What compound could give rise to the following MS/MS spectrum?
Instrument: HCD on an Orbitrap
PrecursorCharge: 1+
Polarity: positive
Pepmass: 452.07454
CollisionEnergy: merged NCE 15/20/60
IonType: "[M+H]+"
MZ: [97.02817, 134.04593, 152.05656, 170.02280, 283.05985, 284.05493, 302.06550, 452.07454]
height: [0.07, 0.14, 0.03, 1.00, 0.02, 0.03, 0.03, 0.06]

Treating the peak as [M+H]+ leaves a neutral of 452.07454 - 1.0073 = 451.0673 Da.
Accurate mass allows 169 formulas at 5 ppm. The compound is C13H18ClN7O7S (-1.0 ppm, 8 rings plus double bonds).
Assigned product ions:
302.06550 C10H13ClN5O4+, loss of C3H6N2O3S
170.02280 C5H5ClN5+, loss of C8H14N2O7S
134.04593 C5H4N5+, loss of C8H15ClN2O7S
97.02817 C5H5O2+, loss of C8H14ClN7O5S
Pieces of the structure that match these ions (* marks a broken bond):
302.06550 *OCC1OC(n2cnc3c(N)nc(Cl)nc32)C(O)C1O
170.02280 *n1cnc2c(N)nc(Cl)nc21
134.04593 *c1nc(N)c2ncn(*)c2n1
What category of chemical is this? Purine nucleosides
The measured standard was Ascamycin (C13H18ClN7O7S), SMILES CC(N)C(=O)NS(=O)(=O)OCC1OC(n2cnc3c(N)nc(Cl)nc32)C(O)C1O.
